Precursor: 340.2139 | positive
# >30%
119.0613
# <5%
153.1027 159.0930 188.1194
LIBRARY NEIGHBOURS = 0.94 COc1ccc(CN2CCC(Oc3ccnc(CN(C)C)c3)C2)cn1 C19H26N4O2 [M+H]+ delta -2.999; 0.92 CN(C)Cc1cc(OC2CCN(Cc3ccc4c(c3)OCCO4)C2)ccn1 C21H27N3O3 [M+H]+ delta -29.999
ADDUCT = [M+H]+
CANDIDATE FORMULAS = C19H25N5O (+2.1 ppm), C18H30ClN3O (-3.3 ppm), C16H31F2NO2S (+6.7 ppm); 21 CHNOPSFCl formulas within 10 ppm
FORMULA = C19H25N5O
SMILES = CN(C)Cc1cc(OC2CCN(Cc3cc(C#N)n(C)c3)C2)ccn1
INSTRUMENT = Bruker timsTOF Pro 2
COLLISION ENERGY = 40 eV
CCS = 178.1
